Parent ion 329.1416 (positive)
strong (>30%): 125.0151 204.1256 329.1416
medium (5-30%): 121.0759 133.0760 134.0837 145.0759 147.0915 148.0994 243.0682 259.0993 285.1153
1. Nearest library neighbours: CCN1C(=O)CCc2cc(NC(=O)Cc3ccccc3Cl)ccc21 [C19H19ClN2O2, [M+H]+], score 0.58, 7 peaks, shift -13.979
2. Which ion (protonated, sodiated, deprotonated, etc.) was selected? [M+H]+
3. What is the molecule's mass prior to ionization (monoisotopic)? 328.1342
4. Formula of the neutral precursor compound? C19H21ClN2O
5. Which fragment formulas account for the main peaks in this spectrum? 259.0993 C15H16ClN2+, 204.1256 C12H16N2O+, 145.0759 C9H9N2+, 134.0837 C8H10N2+, 125.0151 C7H6Cl+
6. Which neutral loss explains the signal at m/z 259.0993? C4H6O
7. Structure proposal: CC1CCN(c2cc(N)cc(C(=O)c3ccc(Cl)cc3)c2)CC1
8. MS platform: Orbitrap ID-X
9. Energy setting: NCE 20/45/60 merged
